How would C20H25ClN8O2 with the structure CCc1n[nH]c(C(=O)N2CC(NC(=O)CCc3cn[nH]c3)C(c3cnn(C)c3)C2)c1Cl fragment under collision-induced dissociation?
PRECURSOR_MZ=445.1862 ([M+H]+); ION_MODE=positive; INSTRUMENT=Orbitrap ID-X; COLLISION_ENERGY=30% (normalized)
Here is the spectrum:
**mid-size peaks [5-30%]** 95.0602 / 133.0759 / 174.0430 / 175.0269 / 289.1774 / 306.1119
**big peaks [above 30% of base peak]** 150.1025 / 323.1384
